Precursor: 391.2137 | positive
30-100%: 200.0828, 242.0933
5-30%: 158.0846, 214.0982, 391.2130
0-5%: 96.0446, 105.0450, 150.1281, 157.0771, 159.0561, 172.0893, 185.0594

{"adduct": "[M+H]+", "formula": "C23H26N4O2", "groups": "amide, benzene ring, pyridine, pyrimidine", "smiles": "CC(C)c1ccc(N(C)C(=O)CCc2c(C)nc(-c3cccnc3)[nH]c2=O)cc1", "name": "N-methyl-3-[4-methyl-6-oxo-2-(pyridin-3-yl)-1,6-dihydropyrimidin-5-yl]-N-[4-(propan-2-yl)phenyl]propanamide", "instrument": "Bruker timsTOF Pro 2", "collision_energy": "stepped 20/40/60 eV", "ccs": "212.3"}
